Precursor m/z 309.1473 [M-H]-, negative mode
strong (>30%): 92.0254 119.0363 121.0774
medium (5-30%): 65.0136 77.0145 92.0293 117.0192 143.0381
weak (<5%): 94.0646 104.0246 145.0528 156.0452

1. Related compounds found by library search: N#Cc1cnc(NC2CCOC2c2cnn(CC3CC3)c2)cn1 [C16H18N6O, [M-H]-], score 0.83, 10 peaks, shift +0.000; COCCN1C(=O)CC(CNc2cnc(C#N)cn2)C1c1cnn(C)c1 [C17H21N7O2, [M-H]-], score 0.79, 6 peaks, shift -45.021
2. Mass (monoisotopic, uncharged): 310.1542
3. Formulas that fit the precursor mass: C16H18N6O (+1.2 ppm), C10H20F2N6O3 (-6.2 ppm), C18H24F2S (-6.8 ppm), C12H24ClFN4O2 (-8.4 ppm); 31 CHNOPSFCl formulas within 10 ppm
4. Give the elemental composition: C16H18N6O
5. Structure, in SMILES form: N#Cc1cncc(NC2CCOC2c2cnn(CC3CC3)c2)n1
6. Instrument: Bruker timsTOF Pro 2
7. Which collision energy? 60 eV
8. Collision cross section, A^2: 174.1
